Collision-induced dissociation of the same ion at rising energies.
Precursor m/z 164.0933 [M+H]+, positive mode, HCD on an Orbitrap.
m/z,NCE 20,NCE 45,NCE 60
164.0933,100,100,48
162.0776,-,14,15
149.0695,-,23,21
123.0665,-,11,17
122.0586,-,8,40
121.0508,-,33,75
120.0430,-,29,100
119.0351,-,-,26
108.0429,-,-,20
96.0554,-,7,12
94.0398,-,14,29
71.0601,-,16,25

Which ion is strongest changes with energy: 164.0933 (C7H10N5+) at the low end, 120.0430 (C5H4N4+) at the high end.
FRAGMENTS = 149.0695 C6H7N5+, 121.0508 C5H5N4+, 120.0430 C5H4N4+, 119.0351 C5H3N4+
FORMULA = C7H9N5
CLASS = Imidazopyrimidines / Purines and purine derivatives
SMILES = CN(C)c1ncnc2nc[nH]c12
NAME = 6-dimethylaminopurine
